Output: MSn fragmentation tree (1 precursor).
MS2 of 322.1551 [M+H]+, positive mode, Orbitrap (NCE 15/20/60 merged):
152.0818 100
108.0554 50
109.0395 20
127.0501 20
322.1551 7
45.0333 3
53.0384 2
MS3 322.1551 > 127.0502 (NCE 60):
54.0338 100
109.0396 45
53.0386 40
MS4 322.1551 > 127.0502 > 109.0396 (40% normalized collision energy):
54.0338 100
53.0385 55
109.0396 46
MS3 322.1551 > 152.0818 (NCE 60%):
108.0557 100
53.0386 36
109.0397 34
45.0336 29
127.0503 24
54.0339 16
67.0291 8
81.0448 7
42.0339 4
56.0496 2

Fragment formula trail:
C19H20N3O2+ -(C12H10O)-> C7H10N3O+
formula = C19H19N3O2
smiles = Cc1cc(C(=O)NCCOc2ccccc2-c2ccccc2)n[nH]1
